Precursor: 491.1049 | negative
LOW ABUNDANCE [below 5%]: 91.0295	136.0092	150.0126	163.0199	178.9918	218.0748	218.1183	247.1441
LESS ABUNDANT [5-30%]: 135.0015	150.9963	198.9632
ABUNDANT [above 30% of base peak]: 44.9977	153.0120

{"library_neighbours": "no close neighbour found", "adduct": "[M+HCOO]-", "neutral_mass": "446.1082", "formula": "C20H22N4O4S2", "precursor_ion": "C21H23N4O6S2-", "fragments": "198.9632 C6H3N2O2S2-; 135.0015 C6H3N2S-", "smiles": "COc1cccc(CNC(=O)C2CCCN(S(=O)(=O)c3cccc4nsnc34)C2)c1", "instrument": "Orbitrap ID-X", "collision_energy": "NCE 60%"}
